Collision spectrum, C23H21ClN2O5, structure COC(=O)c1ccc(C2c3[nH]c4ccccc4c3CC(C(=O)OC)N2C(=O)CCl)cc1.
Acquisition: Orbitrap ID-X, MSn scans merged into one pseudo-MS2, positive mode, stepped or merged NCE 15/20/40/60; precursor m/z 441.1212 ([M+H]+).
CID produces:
major, above 30% of base peak | 68.0492; 70.0649; 121.0646 [C8H9O+]; 149.0598 [C9H9O2+]; 288.1026 [C19H14NO2+]; 409.0970 [C22H18ClN2O4+]
moderate, 5-30% | 69.0571; 78.0464 [C6H6+]; 90.0464 [C7H6+]; 211.0504; 218.0966 [C16H12N+]; 228.0811 [C17H10N+]; 229.0888 [C17H11N+]; 256.0761 [C18H10NO+]; 348.1243 [C21H18NO4+]; 395.0808 [C21H16ClN2O4+]
